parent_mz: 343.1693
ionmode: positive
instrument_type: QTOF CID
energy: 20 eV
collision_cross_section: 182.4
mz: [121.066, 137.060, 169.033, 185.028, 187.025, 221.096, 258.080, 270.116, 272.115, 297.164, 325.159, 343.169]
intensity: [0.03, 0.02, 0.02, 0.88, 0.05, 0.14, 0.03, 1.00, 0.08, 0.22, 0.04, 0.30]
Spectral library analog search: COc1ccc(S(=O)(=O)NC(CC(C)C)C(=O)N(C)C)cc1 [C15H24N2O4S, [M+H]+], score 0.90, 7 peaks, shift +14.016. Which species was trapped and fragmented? [M+H]+. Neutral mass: 342.1613. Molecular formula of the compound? C16H26N2O4S. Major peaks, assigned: 325.159 C16H25N2O3S+, 297.164 C15H25N2O2S+, 270.116 C13H20NO3S+, 258.080 C11H16NO4S+, 185.028 C8H9O3S+, 121.066 C8H9O+. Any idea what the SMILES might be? CCOc1ccc(S(=O)(=O)NC(CC(C)C)C(=O)N(C)C)cc1. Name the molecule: 2-(4-ethoxybenzenesulfonamido)-N,N,4-trimethylpentanamide.
